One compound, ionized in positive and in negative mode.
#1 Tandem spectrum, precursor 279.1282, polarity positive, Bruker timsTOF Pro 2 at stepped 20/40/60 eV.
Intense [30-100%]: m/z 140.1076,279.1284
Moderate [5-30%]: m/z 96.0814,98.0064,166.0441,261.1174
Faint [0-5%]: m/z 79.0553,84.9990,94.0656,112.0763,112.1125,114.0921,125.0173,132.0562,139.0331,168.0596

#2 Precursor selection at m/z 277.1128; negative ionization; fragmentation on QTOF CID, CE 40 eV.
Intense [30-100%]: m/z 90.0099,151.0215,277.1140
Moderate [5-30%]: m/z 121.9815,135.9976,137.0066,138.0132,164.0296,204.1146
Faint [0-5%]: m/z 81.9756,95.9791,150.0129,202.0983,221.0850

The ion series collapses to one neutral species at 278.1209 from 279.1282 as [M+H]+; 278.1201 from 277.1128 as [M-H]-.
FORMULA	C13H18N4OS
FRAGMENTS	from the [M-H]- precursor, 221.0850 C10H13N4S-; 164.0296 C7H6N3S-; 138.0132 C5H4N3S-; 135.9976 C5H2N3S-; 121.9815 C4N3S-
SMILES	Cc1nsc(NCCN2CC3CCC(C2)O3)c1C#N
NAME	3-methyl-5-[(2-{8-oxa-3-azabicyclo[3.2.1]octan-3-yl}ethyl)amino]-1,2-thiazole-4-carbonitrile
